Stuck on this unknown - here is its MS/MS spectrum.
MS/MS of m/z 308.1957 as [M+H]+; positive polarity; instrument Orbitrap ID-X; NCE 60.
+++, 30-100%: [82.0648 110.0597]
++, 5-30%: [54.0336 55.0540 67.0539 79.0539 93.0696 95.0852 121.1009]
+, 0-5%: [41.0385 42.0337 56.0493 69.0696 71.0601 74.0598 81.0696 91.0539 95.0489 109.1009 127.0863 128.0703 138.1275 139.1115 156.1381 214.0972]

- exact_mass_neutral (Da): 307.1896
- Formula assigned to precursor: C16H26N3O3+
- Main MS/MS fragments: 110.0597 C6H8NO+, 95.0852 C7H11+, 93.0696 C7H9+, 82.0648 C5H8N+, 79.0539 C6H7+, 67.0539 C5H7+, 55.0540 C4H7+, 54.0336 C3H4N+
- Propose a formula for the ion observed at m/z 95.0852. C7H11+
- Which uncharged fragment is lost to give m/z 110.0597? C10H18N2O2
- Molecular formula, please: C16H25N3O3
- Ring/double-bond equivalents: 6
- Substructure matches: urea
- Which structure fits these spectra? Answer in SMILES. N(Cc1coc(CC)n1)C(=O)NC1CCOC12CCCCC2
